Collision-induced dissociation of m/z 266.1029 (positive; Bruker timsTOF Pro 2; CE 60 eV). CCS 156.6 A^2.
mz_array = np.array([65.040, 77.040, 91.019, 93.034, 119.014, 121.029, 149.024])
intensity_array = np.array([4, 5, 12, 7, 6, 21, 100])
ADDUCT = [M+H]+
FORMULA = C13H15NO5
GROUPS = amide; alcohol; benzene ring; pyrrolidine
SMILES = O=C(c1cccc2c1OCO2)N1CC(O)CC1CO
